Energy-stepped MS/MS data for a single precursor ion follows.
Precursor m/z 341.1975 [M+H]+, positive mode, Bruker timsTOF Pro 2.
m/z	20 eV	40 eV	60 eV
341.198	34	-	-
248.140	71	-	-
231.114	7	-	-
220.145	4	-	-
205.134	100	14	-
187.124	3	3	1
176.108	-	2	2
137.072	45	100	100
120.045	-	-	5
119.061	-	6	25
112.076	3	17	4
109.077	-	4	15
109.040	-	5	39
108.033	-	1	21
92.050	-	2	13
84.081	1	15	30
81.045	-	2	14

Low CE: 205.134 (C12H17N2O+) most intense. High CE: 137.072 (C7H9N2O+) most intense.
Q: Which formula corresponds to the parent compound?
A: C19H24N4O2
Q: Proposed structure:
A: C(=O)(Nc1ccccc1)C1CCCN(C(=O)c2cn[nH]c2CCC)C1
